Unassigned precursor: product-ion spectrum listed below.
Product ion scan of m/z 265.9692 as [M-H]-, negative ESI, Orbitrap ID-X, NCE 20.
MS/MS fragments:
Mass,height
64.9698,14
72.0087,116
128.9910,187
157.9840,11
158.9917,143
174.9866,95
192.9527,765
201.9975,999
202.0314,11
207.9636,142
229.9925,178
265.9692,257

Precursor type [M-H]-; M(neutral) = 265.9692 + 1.0073 = 266.9765 Da.
17 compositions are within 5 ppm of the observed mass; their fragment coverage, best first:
C8H7ClFNO4S -1.3 ppm, 100%
C7H7FNO5PS -0.7 ppm, 93%
C5H9F3NO2PS2 +0.1 ppm, 88%
C6H9ClF3NOS2 -0.5 ppm, 48%
C9H5N3O3S2 -2.8 ppm, 39%
The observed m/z 229.9925 matches C8H5FNO4S-, which is contained in C8H7ClFNO4S and absent from C7H7FNO5PS.
Formula C8H7ClFNO4S matches the most product ion signal (-1.3 ppm, 5 rings plus double bonds).
Peak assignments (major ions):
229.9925 C8H5FNO4S-, loss of hydrogen chloride (ClH)
207.9636 C6H4ClFNO2S-, loss of C2H2O2
201.9975 C7H5FNO3S-, loss of CHClO
192.9527 C6H3ClFO2S-, loss of C2H3NO2
158.9917 C6H4FO2S-, loss of C2H2ClNO2
128.9910 C6H3ClF-, loss of C2H3NO4S
72.0087 C2H2NO2-, loss of C6H4ClFO2S
Verdict: O=C(O)CNS(=O)(=O)c1ccc(F)cc1Cl (formula C8H7ClFNO4S).
